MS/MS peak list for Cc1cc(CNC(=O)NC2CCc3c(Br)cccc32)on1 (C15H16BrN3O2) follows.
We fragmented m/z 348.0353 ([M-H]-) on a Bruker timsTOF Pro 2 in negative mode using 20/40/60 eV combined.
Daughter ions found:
78.920|87 = Br-; 96.009|36; 137.035|13 = C6H5N2O2-; 192.966|14 = C9H6Br-; 207.977|55 = C9H7BrN-; 235.971|18 = C10H7BrNO-; 264.999|30 = C11H10BrN2O-; 348.036|100 = C15H15BrN3O2-
CCS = 175.2
